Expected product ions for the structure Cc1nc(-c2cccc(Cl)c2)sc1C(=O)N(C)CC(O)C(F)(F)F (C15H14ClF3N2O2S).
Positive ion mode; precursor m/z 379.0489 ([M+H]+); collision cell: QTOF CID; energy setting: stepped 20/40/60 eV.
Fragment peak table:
379.050 [100] <C15H15ClF3N2O2S+>
154.972 [25]
138.011 [24]
210.014 [19] <C10H9ClNS+>
235.994 [19] <C11H7ClNOS+>
209.006 [8]
207.999 [7] <C10H7ClNS+>
211.009 [6]
70.995 [6]
254.004 [3]
